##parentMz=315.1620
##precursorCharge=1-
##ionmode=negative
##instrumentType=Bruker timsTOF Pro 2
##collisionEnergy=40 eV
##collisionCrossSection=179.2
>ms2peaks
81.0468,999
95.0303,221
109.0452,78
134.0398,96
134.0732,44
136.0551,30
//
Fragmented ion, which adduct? [M-H]-. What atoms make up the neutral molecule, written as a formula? C17H21FN4O. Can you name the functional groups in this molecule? amide, secondary amine, benzene ring, pyrazole, aryl fluoride. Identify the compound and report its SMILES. O=C(NC1CC1)C(NCCn1cc(C)cn1)c1ccc(F)cc1.
